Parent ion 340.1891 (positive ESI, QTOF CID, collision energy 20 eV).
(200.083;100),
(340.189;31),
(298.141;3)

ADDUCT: [M+H]+
CANDIDATE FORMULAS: C17H21N7O (+3.1 ppm), C16H28F3NOS (-7.5 ppm), C15H31Cl2N3O (-7.6 ppm); 32 CHNOPSFCl formulas within 10 ppm
FORMULA: C17H21N7O
PRECURSOR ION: C17H22N7O+
SMILES: CC(C)n1cnnc1CNC(=O)c1cnn(-c2ccccn2)c1CC
